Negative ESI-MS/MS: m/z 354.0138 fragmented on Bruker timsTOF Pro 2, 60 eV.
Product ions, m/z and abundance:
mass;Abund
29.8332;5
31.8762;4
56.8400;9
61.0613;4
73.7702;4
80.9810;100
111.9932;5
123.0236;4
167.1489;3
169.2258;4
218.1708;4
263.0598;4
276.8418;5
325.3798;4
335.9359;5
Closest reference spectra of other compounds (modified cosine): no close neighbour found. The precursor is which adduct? [M-H]-. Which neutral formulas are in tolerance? C13H16Cl2FNO3S (-0.3 ppm), C14H14ClN3O2S2 (-1.5 ppm), C8H13ClF3N3O5S (-1.6 ppm), C20H9N3S2 (-7.6 ppm); 138 CHNOPSFCl formulas within 10 ppm. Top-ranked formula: C14H14ClN3O2S2. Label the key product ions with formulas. 80.9810 C4HS-. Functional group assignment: sulfonamide, benzene ring, thiophene, pyrazole, aryl chloride. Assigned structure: Cn1nc(CCNS(=O)(=O)c2ccc(Cl)s2)c2ccccc21. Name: 5-chloro-N-[2-(1-methyl-1H-indazol-3-yl)ethyl]thiophene-2-sulfonamide.
